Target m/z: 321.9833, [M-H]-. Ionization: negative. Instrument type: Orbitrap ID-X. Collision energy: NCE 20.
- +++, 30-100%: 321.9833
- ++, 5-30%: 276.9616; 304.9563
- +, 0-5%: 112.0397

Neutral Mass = 322.9906
Formula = C12H10BrN3O3
Precursor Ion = C12H9BrN3O3-
Fragments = 304.9563 C12H6BrN2O3-; 276.9616 C11H6BrN2O2-; 112.0397 C5H6NO2-
Groups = lactam; imide; pyridine; aryl bromide
Smiles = O=C1CCC(N2Cc3cc(Br)cnc3C2=O)C(=O)N1
